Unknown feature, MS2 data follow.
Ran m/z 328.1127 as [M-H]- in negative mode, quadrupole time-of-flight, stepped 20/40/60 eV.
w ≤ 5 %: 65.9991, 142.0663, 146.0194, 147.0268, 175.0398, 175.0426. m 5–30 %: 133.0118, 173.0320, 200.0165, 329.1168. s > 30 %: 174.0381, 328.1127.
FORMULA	C17H19N3O2S
SMILES	CN(C)C(=O)C1(NC(=O)Cc2nc(-c3ccccc3)cs2)CC1
